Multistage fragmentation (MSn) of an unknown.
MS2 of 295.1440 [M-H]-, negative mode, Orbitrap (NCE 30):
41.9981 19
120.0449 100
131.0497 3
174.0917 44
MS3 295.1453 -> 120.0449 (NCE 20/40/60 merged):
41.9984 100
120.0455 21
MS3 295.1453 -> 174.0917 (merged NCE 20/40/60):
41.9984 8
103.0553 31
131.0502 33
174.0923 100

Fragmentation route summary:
C18H19N2O2- -(C11H13NO)-> C7H6NO-
C18H19N2O2- -(C7H7NO)-> C11H12NO-
1. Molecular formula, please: C18H20N2O2
2. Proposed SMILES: CCNC(=O)C(Cc1ccccc1)NC(=O)c1ccccc1
